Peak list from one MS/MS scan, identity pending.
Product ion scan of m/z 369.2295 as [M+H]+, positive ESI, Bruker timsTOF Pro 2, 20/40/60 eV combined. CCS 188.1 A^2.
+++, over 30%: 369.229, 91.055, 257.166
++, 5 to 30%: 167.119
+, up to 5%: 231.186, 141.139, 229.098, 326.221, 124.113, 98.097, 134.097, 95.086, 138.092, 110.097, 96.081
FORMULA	C21H28N4O2
NAME	7-benzyl-N-(3,5-dimethyl-1,2-oxazol-4-yl)-2,7-diazaspiro[4.5]decane-2-carboxamide
SMILES	C1CN(C(=O)Nc2c(C)noc2C)CC12CCCN(Cc1ccccc1)C2
